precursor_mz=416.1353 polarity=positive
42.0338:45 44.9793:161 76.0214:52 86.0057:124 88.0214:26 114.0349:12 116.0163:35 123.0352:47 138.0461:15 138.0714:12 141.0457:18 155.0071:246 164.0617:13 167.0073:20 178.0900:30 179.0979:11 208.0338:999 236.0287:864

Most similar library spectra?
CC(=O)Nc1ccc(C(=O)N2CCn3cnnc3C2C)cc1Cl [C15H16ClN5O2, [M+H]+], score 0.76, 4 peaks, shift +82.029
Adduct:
[M+H]+
Neutral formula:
C20H19F2N5OS
Output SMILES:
Cc1nc(Nc2ccc(F)cn2)sc1C(=O)N1CCN(c2ccc(F)cc2)CC1
Compound:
5-FLUORO-N-{5-[4-(4-FLUOROPHENYL)PIPERAZINE-1-CARBONYL]-4-METHYL-1,3-THIAZOL-2-YL}PYRIDIN-2-AMINE
Which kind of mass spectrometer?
Orbitrap ID-X
Energy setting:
NCE 60%
